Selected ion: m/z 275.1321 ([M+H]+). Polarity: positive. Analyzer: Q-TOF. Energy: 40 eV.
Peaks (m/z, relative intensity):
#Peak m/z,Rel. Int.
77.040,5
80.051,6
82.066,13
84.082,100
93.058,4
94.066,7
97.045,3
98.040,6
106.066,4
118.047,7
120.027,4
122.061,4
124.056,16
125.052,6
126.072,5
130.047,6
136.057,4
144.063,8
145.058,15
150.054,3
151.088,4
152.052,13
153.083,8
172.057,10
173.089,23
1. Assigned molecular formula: C11H16F2N4O2
2. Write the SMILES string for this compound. CCOC(=O)c1nnn(C2CCNCC2)c1C(F)F
